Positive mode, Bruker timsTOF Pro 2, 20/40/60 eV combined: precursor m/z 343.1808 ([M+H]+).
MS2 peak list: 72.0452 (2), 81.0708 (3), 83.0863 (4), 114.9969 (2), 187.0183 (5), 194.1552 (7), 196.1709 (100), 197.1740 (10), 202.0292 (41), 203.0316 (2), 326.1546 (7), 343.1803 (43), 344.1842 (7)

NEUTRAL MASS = 342.1726
PRECURSOR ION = C15H27N4O3S+
FRAGMENTS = 326.1546 C15H24N3O3S+; 196.1709 C12H22NO+; 194.1552 C12H20NO+; 83.0863 C6H11+; 81.0708 C6H9+
NEUTRAL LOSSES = H3N (ammonia) to 326.1546
FORMULA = C15H26N4O3S
RDBE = 5
GROUPS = amide, sulfonamide, pyrazole
SMILES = NS(=O)(=O)c1cnn(CCC(=O)NCCCC2CCCCC2)c1
